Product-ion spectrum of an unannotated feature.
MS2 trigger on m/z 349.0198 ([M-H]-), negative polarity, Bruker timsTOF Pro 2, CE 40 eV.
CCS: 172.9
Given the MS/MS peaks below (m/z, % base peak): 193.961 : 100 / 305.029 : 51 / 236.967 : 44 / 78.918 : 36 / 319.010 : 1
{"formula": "C15H15BrN2O3", "smiles": "CC1(C(=O)O)CCN(C(=O)c2cc3cc(Br)ccc3[nH]2)C1"}
